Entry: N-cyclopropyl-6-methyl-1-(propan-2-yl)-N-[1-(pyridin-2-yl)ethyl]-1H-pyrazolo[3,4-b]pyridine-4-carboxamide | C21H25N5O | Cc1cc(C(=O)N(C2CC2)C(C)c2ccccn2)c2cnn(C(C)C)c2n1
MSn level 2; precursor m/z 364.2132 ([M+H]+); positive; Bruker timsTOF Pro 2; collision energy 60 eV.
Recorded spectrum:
# m/z	intensité	attribution
77.0388	12	C6H5+
78.0340	38	C5H4N+
79.0545	8
80.0499	4	C5H6N+
83.0491	5
104.0503	4	C7H6N+
105.0449	24
106.0656	100	C7H8N+
107.0606	5
108.0559	7
117.0453	5	C7H5N2+
131.0733	4	C9H9N+
132.0563	96	C7H6N3+
134.0719	48	C7H8N3+
147.0920	4	C9H11N2+
158.0718	3	C9H8N3+
159.0792	6
162.1029	5	C9H12N3+
174.1035	54	C10H12N3+
189.1141	3	C10H13N4+
